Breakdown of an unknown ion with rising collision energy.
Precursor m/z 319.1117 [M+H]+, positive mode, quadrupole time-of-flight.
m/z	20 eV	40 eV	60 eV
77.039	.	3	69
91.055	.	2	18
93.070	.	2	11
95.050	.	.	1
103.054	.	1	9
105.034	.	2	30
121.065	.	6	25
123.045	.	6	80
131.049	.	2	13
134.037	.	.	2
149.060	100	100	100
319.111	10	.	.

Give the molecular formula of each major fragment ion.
149.060 C9H9O2+; 131.049 C9H7O+; 123.045 C7H7O2+; 121.065 C8H9O+; 105.034 C7H5O+; 93.070 C7H9+; 91.055 C7H7+; 77.039 C6H5+
Which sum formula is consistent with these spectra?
C16H18N2O3S
Assigned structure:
c1csc(C2CN(Cc3ccc4c(c3)OCCO4)CCO2)n1
